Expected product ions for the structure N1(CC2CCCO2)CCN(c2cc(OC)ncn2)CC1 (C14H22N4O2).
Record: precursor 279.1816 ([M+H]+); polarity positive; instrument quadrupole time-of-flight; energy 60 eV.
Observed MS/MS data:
Intense, >30%:
109.0770 [C6H9N2+] / 111.0564 [C5H7N2O+]
Moderate, 5-30%:
82.0660 [C5H8N+] / 94.0295 [C5H4NO+] / 96.0455 [C5H6NO+] / 137.0718 [C7H9N2O+] / 138.0665 [C6H8N3O+] / 152.0829 [C7H10N3O+]
CCS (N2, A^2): 169.4
